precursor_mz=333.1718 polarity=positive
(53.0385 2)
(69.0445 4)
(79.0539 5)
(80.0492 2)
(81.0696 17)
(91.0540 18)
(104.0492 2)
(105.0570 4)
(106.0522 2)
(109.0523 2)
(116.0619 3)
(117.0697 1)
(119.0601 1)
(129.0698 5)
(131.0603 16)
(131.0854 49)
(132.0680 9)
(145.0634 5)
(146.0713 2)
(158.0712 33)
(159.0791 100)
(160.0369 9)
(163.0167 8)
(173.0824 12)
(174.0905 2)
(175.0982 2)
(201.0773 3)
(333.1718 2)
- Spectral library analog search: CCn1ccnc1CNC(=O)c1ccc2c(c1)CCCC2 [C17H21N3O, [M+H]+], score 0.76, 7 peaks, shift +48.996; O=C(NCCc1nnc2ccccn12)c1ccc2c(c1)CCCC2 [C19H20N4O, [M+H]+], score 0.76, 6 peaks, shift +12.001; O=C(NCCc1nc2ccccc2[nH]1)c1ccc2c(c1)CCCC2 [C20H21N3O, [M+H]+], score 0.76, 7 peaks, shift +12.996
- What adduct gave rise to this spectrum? [M+H]+
- Neutral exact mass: 332.1637
- Which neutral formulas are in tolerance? C20H20N4O (+2.4 ppm), C18H25N2O2P (-2.5 ppm), C12H21F5N4O (+2.9 ppm), C16H25FO6 (+3.0 ppm), C12H24N6O3S (+4.4 ppm); 22 CHNOPSFCl formulas within 5 ppm
- Write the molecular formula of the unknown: C20H20N4O
- Key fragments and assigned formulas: 159.0791 C9H9N3+, 158.0712 C9H8N3+, 131.0854 C10H11+
- Note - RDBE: 13
- Propose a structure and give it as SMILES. Cc1ccccc1C1(C(=O)NCc2ccc(-n3ccnc3)nc2)CC1
- Which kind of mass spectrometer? Orbitrap ID-X
- CE: NCE 60%
